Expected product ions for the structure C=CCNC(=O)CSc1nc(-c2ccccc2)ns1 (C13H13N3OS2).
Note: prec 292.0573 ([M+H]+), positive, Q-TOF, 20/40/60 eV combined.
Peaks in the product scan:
76.952 9
77.039 3
103.963 33
104.050 17
130.033 10
136.022 3
144.081 2
163.033 4
207.005 26
209.021 5
235.000 100
274.047 3
292.058 17
